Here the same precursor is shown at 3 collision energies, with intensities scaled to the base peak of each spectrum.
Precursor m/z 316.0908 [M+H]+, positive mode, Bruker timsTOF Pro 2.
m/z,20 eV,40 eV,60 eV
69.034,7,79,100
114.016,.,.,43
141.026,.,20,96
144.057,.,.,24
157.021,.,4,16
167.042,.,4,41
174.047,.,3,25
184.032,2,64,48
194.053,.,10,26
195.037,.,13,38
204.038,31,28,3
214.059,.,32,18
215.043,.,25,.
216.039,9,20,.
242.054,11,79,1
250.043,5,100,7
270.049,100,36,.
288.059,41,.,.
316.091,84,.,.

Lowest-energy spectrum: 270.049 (C11H7F3N3O2+) on top. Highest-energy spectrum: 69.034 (C4H5O+) on top.
Fragment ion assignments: 288.059 C11H9F3N3O3+; 270.049 C11H7F3N3O2+; 250.043 C11H6F2N3O2+; 242.054 C10H7F3N3O+; 216.039 C8H5F3N3O+; 214.059 C9H7F3N3+; 204.038 C7H5F3N3O+; 194.053 C9H6F2N3+
Best-fit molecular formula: C13H12F3N3O3
Elucidated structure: c1(=O)[nH]c(C(F)(F)F)ccc1-c1noc(CC2CCOC2)n1
Identify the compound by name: 3-{5-[(oxolan-3-yl)methyl]-1,2,4-oxadiazol-3-yl}-6-(trifluoromethyl)-1,2-dihydropyridin-2-one
